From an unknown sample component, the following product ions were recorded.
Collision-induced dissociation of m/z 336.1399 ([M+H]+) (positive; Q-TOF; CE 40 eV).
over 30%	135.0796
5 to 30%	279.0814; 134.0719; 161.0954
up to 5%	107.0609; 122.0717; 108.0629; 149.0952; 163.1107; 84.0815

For [M+H]+ the neutral molecule weighs 336.1399 - 1.0073 = 335.1326.
Candidates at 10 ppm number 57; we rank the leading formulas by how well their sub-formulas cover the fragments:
C11H16F3N7O2 +2.6 ppm, 100%
C13H17N7O4 -4.7 ppm, 100%
C16H19ClFN5 +3.9 ppm, 98%
In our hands C16H19ClFN5 and C13H17N7O4 covered the product ions equally; we went with C16H19ClFN5 (+3.9 ppm, RDBE 9).
Fragment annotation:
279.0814 C13H13ClFN4+, loss of C3H7N
161.0954 C9H11N3+, loss of C7H9ClFN2
135.0796 C7H9N3+, loss of C9H11ClFN2
134.0719 C7H8N3+, loss of C9H12ClFN2
The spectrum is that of 4-chloro-3-fluoro-N-{[2-(4-methylpiperazin-1-yl)pyrimidin-5-yl]methyl}aniline, C16H19ClFN5, SMILES CN1CCN(c2ncc(CNc3ccc(Cl)c(F)c3)cn2)CC1.
